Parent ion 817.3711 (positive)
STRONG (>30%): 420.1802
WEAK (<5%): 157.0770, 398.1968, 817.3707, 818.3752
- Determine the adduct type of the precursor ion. [2M+Na]+
- Neutral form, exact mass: 397.1903
- What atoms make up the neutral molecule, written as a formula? C24H23N5O
- What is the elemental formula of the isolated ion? C48H46N10NaO2+
- For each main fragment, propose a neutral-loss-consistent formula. 420.1802 C24H23N5NaO+
- Predicted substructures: amide; benzene ring; pyrazole
- Structure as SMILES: CN(Cc1cnn(-c2ccccc2)c1)C(=O)c1cc(C2CC2)nn1-c1ccccc1
- Instrument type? Bruker timsTOF Pro 2
- Collision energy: stepped 20/40/60 eV
- Collision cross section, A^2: 285.1
